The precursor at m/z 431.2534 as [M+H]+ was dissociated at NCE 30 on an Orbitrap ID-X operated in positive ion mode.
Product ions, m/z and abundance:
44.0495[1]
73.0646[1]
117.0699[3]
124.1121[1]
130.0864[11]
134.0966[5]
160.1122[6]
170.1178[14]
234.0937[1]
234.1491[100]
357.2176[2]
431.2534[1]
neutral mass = 430.2468
precursor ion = C24H35N2O5+
formula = C24H34N2O5
smiles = CCOC(=O)C(CCc1ccccc1)NC(C)C(=O)N1C(C(=O)O)CC2CCCCC21
name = trandolapril
